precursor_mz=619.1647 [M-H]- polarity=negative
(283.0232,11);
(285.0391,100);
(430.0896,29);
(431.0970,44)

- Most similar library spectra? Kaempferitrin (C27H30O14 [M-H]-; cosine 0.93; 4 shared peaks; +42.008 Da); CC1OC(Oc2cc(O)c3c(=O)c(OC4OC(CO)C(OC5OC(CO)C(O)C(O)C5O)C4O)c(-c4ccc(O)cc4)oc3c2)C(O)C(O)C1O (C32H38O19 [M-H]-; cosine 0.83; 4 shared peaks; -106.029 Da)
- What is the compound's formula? C29H32O15
- Which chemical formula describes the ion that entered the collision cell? C29H31O15-
- Give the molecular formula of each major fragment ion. 431.0970 C21H19O10-; 430.0896 C21H18O10-; 285.0391 C15H9O6-; 283.0232 C15H7O6-
- What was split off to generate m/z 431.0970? C8H12O5
- NP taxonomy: Shikimates and Phenylpropanoids / Flavonoids / Flavonols
- Inferred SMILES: CC(=O)OC1C(C)OC(Oc2c(-c3ccc(O)cc3)oc3cc(OC4OC(C)C(O)C(O)C4O)cc(O)c3c2=O)C(O)C1O
- Where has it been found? Epimedium sutchuenense, Dryopteris crassirhizoma
- Instrument: Orbitrap ID-X
- Collision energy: NCE 30
